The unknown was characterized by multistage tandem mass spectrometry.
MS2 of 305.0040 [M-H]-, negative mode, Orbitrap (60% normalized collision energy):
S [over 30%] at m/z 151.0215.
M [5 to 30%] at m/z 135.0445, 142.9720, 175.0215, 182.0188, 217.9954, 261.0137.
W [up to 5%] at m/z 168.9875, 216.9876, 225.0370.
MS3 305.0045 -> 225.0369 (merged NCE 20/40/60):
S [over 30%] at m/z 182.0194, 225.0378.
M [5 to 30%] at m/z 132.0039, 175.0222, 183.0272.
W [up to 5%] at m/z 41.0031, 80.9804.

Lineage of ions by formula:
C15H10ClO3S- -(CHClO2)-> C14H9OS-
Molecular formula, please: C15H11ClO3S. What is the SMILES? CC(=O)c1ccc(Sc2ccc(Cl)cc2C(=O)O)cc1.
